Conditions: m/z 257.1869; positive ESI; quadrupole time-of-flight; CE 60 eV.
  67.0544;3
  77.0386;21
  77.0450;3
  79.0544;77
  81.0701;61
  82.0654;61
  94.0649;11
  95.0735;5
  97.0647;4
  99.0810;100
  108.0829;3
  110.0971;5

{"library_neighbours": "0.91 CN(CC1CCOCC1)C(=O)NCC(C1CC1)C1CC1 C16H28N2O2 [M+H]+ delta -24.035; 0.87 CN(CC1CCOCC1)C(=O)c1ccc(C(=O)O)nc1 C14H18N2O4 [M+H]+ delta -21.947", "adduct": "[M+H]+", "formula": "C13H24N2O3", "rdbe": "3", "smiles": "CN(CC1CCOCC1)C(=O)NC1CCOCC1"}
